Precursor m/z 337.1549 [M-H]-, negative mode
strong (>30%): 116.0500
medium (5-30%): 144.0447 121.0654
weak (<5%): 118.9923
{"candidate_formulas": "C15H23ClN6O (0.0 ppm), C18H24F2N2S (-1.9 ppm), C20H22N2O3 (-2.6 ppm), C13H28ClN4O2P (-4.9 ppm); 23 CHNOPSFCl formulas within 5 ppm", "formula": "C20H22N2O3", "smiles": "COc1cc(C)cc(CNC(=O)C2Cc3ccccc3N2C(C)=O)c1", "name": "(2S)-1-acetyl-N-[(3-methoxy-5-methylphenyl)methyl]-2,3-dihydro-1H-indole-2-carboxamide", "instrument": "Orbitrap ID-X", "collision_energy": "60% (normalized)"}
